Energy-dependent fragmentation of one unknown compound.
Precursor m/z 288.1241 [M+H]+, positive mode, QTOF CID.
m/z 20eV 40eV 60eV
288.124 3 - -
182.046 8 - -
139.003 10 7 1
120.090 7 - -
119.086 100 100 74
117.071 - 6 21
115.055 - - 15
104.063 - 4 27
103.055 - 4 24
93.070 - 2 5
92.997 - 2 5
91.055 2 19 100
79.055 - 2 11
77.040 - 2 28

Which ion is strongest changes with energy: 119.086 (C9H11+) at the low end, 91.055 (C7H7+) at the high end.
Based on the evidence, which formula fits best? C16H17NO4. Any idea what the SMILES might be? Cc1ccc(C)c(CN(C)C(=O)c2cc(C(=O)O)co2)c1.
